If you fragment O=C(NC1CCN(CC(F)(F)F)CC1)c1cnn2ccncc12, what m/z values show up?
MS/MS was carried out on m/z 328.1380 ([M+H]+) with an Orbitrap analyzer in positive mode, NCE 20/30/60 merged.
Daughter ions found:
mz | Relative | annotation
----- | ----- | -----
55.0543 | 2 | C4H7+
91.0293 | 4 | 
112.0370 | 3 | C3H5F3N+
118.0403 | 5 | C6H4N3+
146.0349 | 100 | C7H4N3O+
166.0838 | 10 | C7H11F3N+
229.1083 | 5 | C12H13N4O+
328.1375 | 25 | C14H17F3N5O+
